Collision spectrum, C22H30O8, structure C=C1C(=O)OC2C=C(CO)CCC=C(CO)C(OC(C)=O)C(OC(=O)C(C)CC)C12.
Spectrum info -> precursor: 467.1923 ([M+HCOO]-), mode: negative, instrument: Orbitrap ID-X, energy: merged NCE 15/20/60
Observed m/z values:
44.998	73	CHO2-
59.014	13	C2H3O2-
89.024	6
101.061	87	C5H9O2-
181.066	6
227.071	19
229.086	100	C14H13O3-
259.096	95	C15H15O4-
